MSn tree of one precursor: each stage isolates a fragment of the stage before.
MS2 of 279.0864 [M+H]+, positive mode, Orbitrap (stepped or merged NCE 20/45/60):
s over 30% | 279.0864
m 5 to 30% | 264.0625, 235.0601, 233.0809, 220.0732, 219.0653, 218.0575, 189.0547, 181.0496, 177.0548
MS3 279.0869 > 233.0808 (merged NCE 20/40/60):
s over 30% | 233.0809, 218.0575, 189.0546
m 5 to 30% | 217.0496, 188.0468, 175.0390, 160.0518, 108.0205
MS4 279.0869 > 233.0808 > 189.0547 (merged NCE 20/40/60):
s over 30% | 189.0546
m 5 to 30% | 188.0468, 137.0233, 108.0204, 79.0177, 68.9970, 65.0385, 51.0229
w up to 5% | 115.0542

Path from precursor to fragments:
C14H15O6+ -(CH2O2)-> C13H13O4+ -(C2H4O)-> C11H9O3+
Formula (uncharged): C14H14O6. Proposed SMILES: COc1cc(OC)c2c(=O)cc(CCC(=O)O)oc2c1.
